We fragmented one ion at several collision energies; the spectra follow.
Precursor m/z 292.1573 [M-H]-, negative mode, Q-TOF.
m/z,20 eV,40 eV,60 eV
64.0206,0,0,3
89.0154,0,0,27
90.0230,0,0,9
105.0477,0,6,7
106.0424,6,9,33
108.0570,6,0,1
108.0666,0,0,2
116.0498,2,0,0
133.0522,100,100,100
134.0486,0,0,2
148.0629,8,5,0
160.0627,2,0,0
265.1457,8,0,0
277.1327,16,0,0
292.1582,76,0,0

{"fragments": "277.1327 C16H15N5-; 133.0522 C6H5N4-", "formula": "C17H19N5", "smiles": "Cc1nnc2ccc(NC3C(c4ccccc4)C3(C)C)nn12"}
